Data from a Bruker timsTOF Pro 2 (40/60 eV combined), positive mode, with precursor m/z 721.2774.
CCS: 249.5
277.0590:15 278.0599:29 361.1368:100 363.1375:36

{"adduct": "[2M+H]+", "neutral_mass": "360.1353", "formula": "C18H21ClN4O2"}
